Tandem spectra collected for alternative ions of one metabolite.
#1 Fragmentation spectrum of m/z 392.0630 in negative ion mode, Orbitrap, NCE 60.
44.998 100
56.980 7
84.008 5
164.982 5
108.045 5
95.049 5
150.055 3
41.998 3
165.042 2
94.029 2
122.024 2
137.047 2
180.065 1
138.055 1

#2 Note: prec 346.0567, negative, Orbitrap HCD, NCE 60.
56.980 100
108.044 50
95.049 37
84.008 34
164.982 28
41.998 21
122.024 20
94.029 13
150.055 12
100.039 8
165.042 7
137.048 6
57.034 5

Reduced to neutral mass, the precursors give 347.0648 from 392.0630 as [M+HCOO]-, 347.0640 from 346.0567 as [M-H]-.
What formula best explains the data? C17H17NO3S2
Resolved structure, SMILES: Cc1cc(C(=O)NCC(O)c2ccc(-c3cccs3)s2)c(C)o1
